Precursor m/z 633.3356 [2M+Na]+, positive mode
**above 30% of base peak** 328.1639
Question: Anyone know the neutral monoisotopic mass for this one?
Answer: 305.1739
Question: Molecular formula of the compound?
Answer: C16H23N3O3
Question: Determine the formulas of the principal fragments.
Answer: 328.1639 C16H23N3NaO3+
Question: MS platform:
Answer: Bruker timsTOF Pro 2
Question: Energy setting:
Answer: 60 eV
Question: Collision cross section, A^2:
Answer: 253.6
